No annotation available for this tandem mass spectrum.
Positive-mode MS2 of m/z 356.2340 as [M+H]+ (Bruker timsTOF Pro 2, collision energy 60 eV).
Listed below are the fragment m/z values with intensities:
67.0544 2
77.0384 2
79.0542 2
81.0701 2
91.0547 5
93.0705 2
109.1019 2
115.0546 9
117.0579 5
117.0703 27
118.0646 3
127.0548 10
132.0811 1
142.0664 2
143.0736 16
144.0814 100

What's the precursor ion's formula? C21H30N3O2+
Any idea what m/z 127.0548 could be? C10H7+
Chemical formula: C21H29N3O2
How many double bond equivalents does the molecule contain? 9
Which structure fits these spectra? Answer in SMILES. O=C(NCCc1cccc2[nH]ccc12)NC1CCC2(CCOCC2)CC1
